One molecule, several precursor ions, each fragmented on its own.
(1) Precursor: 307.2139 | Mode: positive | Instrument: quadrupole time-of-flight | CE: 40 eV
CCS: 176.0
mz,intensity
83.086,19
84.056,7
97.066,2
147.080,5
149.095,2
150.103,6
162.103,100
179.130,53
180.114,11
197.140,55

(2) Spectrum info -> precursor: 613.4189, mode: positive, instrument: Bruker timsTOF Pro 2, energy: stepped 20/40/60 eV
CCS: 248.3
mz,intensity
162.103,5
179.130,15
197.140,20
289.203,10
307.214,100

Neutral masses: 306.2066 from 307.2139 as [M+H]+, 306.2058 from 613.4189 as [2M+H]+.
FORMULA: C16H26N4O2
FRAGMENTS: from the [M+H]+ precursor, 197.140 C9H17N4O+, 180.114 C9H14N3O+, 179.130 C9H15N4+, 162.103 C9H12N3+, 83.086 C6H11+
SMILES: Cn1cnnc1C1CC(O)C(CNC(=O)C2CCCCC2)C1
